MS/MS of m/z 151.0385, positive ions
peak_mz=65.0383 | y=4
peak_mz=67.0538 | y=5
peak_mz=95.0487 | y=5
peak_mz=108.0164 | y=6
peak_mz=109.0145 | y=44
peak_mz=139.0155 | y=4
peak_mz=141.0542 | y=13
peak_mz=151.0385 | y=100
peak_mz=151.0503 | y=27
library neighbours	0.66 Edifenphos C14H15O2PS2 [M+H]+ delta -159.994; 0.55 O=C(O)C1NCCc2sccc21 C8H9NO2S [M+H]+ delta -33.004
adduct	[M+H-H2O]+
candidate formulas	C6H10F2OS (-1.5 ppm), C8H8O4 (-2.8 ppm)
formula	C8H8O4
fragments	95.0487 C6H7O+, 67.0538 C5H7+, 65.0383 C5H5+
class	Benzenoids > Phenols
groups	aldehyde; phenol; methoxy; benzene ring
smiles	COc1cc(C=O)cc(O)c1O
name	3,4-Dihydroxy-5-methoxybenzaldehyde
reported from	Pluchea indica
instrument	Orbitrap ID-X
collision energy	NCE 20%
